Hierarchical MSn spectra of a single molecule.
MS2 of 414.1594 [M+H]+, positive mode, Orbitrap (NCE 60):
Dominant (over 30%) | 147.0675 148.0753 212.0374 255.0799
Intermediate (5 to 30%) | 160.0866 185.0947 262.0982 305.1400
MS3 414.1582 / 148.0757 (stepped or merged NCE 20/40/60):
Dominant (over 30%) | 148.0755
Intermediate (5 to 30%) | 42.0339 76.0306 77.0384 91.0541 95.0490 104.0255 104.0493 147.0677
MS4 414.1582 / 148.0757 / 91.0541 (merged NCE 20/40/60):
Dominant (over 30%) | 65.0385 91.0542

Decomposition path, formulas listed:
C20H24N5O3S+, minus C11H14N4O2S gives C9H10NO+, minus C2H3NO gives C7H7+
Best-fit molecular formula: C20H23N5O3S. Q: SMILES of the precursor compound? C(CNC(=O)c1ccc(S(=O)(=O)N(C)C)cc1)n1nc(-c2cccnc2)cc1C.
